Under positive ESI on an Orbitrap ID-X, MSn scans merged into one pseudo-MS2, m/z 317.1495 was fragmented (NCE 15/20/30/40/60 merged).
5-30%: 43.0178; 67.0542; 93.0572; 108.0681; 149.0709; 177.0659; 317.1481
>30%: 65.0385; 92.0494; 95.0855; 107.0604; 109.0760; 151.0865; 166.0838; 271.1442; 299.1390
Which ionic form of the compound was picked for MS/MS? [M+H]+. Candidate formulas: C17H20N2O4 (-0.3 ppm), C13H24F3O3P (+2.2 ppm), C10H20N8O2S (-2.4 ppm), C10H26ClN4O3P (-2.8 ppm), C10H17F5N6 (-4.0 ppm); 21 CHNOPSFCl formulas within 5 ppm. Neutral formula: C17H20N2O4. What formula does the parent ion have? C17H21N2O4+. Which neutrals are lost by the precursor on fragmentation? H2O (water) to 299.1390. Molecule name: 6-[(4-acetamidophenyl)carbamoyl]-4-methylcyclohex-3-ene-1-carboxylic acid. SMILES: CC(=O)Nc1ccc(NC(=O)C2CC(C)=CCC2C(=O)O)cc1.
